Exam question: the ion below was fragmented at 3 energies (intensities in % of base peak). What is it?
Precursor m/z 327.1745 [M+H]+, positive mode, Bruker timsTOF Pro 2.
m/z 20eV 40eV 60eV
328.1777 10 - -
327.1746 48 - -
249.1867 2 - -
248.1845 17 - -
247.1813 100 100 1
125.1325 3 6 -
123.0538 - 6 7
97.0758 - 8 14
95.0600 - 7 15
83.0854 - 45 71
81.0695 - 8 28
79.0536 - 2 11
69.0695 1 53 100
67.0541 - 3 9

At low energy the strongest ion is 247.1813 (C15H23N2O+), but at high energy 69.0695 (C5H9+) outgrows it.
Annotated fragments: 247.1813 C15H23N2O+; 97.0758 C5H9N2+; 95.0600 C5H7N2+; 83.0854 C6H11+; 81.0695 C6H9+; 79.0536 C6H7+; 69.0695 C5H9+
What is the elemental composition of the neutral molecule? C16H26N2O3S
Canonical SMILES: CC(C)C1CCC(c2nc(C3(S(C)(=O)=O)CCC3)no2)CC1
